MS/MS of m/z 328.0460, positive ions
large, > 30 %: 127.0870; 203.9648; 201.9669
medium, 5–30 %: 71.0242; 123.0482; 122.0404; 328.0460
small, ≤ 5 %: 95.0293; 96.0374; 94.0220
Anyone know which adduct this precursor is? [M+H]+. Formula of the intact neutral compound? C13H15BrFN3O. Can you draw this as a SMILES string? CC(C)(C)c1nnc(CNc2cc(F)cc(Br)c2)o1. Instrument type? Bruker timsTOF Pro 2. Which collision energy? 20/40/60 eV combined. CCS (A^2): 168.0.
